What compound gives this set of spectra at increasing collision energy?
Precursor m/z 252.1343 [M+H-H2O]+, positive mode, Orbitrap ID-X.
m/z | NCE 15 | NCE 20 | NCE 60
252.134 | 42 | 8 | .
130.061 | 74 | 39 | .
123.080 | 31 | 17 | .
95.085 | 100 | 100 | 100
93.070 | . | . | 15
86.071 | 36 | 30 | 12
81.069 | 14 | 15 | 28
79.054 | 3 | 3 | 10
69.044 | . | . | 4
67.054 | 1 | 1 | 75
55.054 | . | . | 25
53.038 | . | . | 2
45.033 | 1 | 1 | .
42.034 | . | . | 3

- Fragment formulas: 130.061 C4H8N3O2+, 123.080 C8H11O+, 95.085 C7H11+, 93.070 C7H9+, 86.071 C3H8N3+, 81.069 C6H9+, 79.054 C6H7+, 67.054 C5H7+
- Determine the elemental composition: C12H19N3O4
- Give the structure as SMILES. O=C(CC1(O)CCCCC1)NCCc1nc(=O)o[nH]1
